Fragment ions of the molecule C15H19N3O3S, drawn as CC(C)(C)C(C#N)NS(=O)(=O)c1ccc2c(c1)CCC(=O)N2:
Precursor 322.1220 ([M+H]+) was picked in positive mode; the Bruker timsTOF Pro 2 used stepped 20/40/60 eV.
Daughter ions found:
118.066 431 C8H8N+
134.061 208 C8H8NO+
146.061 903 C9H8NO+
147.068 727 C9H9NO+
162.056 610
210.022 999 C9H8NO3S+
295.111 780 C14H19N2O3S+
322.122 664 C15H20N3O3S+
